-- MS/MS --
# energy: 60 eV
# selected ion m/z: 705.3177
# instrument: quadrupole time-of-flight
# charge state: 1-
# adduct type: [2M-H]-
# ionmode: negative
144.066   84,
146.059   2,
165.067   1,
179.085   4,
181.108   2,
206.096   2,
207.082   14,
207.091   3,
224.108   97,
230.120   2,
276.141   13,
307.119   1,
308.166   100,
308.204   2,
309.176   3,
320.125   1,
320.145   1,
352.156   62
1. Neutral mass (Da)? 353.1627
2. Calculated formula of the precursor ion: C42H45N2O8-
3. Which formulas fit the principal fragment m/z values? 308.166 C20H22NO2-; 224.108 C15H14NO-; 144.066 C6H10NO3-
4. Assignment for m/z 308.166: C20H22NO2-
5. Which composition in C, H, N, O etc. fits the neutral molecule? C21H23NO4
6. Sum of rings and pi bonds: 11
7. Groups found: carboxylic acid; amide; methoxy; benzene ring; pyrrolidine
8. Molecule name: 1-(3,3-diphenylpropanoyl)-3-methoxypyrrolidine-3-carboxylic acid
9. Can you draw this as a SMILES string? COC1(C(=O)O)CCN(C(=O)CC(c2ccccc2)c2ccccc2)C1
